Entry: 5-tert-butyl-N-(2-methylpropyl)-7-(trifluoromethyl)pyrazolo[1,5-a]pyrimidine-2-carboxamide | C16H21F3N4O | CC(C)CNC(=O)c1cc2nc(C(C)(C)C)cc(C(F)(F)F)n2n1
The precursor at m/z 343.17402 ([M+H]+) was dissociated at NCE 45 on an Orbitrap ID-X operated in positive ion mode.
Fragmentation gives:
M/Z:
57.06954, 244.10522, 269.10060, 270.08481, 288.09558
Abundance:
0.12, 0.03, 0.05, 0.02, 1.00
